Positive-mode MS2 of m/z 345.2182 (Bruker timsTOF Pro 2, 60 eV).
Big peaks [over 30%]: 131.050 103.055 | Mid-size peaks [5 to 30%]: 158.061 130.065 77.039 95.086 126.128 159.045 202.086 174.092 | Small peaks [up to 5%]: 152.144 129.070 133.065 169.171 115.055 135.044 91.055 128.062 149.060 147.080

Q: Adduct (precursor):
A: [M+H]+
Q: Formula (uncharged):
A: C20H28N2O3
Q: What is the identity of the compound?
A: 2-(3-{4-methyl-1,4-diazaspiro[5.5]undecan-1-yl}-3-oxopropyl)benzoic acid
Q: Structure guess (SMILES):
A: CN1CCN(C(=O)CCc2ccccc2C(=O)O)C2(CCCCC2)C1
